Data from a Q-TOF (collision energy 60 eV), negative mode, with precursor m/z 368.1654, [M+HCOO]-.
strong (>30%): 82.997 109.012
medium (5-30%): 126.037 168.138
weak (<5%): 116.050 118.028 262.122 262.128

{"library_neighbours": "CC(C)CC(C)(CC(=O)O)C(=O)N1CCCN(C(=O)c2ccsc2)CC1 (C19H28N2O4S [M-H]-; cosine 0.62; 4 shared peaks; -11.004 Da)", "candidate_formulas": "C16H22F5N (-0.1 ppm), C16H25N3O2S (+1.4 ppm), C14H24F3N3S (+9.0 ppm); 28 CHNOPSFCl formulas within 10 ppm", "formula": "C16H25N3O2S", "precursor_ion": "C17H26N3O4S-", "fragments": "168.138 C10H18NO-; 109.012 C6H5S-; 82.997 C4H3S-", "rdbe": "6", "groups": "amide; urea; thiophene", "smiles": "C1CC(C)(NC(=O)CC(NC(N)=O)c2cccs2)CCC1C"}
